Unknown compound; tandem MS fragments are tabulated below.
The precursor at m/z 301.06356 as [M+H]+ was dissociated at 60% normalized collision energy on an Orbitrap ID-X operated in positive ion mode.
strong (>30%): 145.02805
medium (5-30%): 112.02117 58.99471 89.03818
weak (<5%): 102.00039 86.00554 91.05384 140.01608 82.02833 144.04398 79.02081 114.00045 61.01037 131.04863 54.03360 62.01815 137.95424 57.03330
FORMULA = C15H12N2O3S
SMILES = O=C(c1cc2ccccc2o1)N1CC(Oc2nccs2)C1
